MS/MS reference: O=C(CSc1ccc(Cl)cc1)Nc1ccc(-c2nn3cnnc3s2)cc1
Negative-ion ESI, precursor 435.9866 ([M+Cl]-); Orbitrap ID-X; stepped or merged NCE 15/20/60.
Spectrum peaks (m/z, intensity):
57.975 7 CNS-
98.989 64
99.997 3
117.045 7
134.006 2 C7H4NS-
142.972 52 C6H4ClS-
143.024 4
156.988 11 C7H6ClS-
158.035 3
182.967 6 C8H4ClOS-
216.034 3 C9H6N5S-
400.010 100
